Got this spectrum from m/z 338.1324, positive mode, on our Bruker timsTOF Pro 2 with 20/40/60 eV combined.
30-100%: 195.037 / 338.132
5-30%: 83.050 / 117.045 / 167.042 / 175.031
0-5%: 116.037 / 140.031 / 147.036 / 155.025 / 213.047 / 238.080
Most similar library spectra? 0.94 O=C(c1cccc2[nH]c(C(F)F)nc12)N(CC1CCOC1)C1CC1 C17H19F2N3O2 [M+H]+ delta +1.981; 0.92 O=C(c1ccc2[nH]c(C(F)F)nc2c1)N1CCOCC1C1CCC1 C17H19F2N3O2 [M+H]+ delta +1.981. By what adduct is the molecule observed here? [M+H]+. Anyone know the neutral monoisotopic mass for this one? 337.1238. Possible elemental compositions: C9H23ClF2N5O2P (+1.6 ppm), C16H20FN3O2S (-2.7 ppm), C16H17F2N3O3 (+3.9 ppm), C10H18F2N7O2P (+7.0 ppm); 58 CHNOPSFCl formulas within 10 ppm. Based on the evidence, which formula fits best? C16H17F2N3O3. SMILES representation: O=C(c1cccc2[nH]c(C(F)F)nc12)N1CCOC2(CCOC2)C1.
